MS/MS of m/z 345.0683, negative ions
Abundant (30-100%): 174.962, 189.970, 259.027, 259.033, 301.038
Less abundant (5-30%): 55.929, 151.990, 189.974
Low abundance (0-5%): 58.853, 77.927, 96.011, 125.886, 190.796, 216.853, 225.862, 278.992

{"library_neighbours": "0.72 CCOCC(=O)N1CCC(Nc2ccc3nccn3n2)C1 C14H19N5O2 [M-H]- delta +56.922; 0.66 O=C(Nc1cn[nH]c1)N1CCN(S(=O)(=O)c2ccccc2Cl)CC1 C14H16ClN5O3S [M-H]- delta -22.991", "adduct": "[M-H]-", "neutral_mass": "346.0754", "candidate_formulas": "C14H19ClN2O4S (+0.5 ppm), C13H16F2N4OS2 (+6.4 ppm), C11H18F3N2O3PS (+8.1 ppm); 114 CHNOPSFCl formulas within 10 ppm", "formula": "C14H19ClN2O4S", "fragments": "301.038 C12H14ClN2O3S-, 174.962 C6H4ClO2S-", "groups": "carboxylic acid; tertiary amine; sulfonamide; benzene ring; piperazine; aryl chloride", "smiles": "O=C(O)CCCN1CCN(S(=O)(=O)c2ccc(Cl)cc2)CC1", "instrument": "Bruker timsTOF Pro 2", "collision_energy": "40 eV", "ccs": "183.2"}
